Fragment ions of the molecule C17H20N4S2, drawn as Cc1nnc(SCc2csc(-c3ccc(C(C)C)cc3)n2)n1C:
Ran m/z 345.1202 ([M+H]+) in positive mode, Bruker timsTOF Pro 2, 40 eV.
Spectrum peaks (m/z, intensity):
(70.996 73) (146.097 453) (147.027 21)
(174.038 55) (201.061 47) (216.085 1000)
